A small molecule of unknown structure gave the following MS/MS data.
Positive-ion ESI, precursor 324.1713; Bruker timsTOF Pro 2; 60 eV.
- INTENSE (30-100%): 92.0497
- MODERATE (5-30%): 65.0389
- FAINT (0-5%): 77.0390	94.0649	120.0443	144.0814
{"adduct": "[M+H]+", "formula": "C19H21N3O2", "smiles": "Cc1cccc(C(=O)N2CCC(C(=O)Nc3ccccc3)CC2)n1"}
